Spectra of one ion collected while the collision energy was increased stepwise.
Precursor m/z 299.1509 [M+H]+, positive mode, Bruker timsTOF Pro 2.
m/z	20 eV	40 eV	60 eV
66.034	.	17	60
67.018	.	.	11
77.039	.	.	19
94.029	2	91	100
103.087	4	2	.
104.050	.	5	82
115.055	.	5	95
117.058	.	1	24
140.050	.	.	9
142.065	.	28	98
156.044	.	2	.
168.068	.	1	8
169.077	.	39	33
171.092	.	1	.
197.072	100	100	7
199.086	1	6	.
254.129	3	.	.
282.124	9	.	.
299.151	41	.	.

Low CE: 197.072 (C12H9N2O+) most intense. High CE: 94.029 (C5H4NO+) most intense.
1. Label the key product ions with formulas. 197.072 C12H9N2O+, 169.077 C11H9N2+, 94.029 C5H4NO+, 77.039 C6H5+, 67.018 C4H3O+, 66.034 C4H4N+
2. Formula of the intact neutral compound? C16H18N4O2
3. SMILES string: NC(=O)CN(CC)C(=O)c1cnc(-c2ccccc2)nc1C
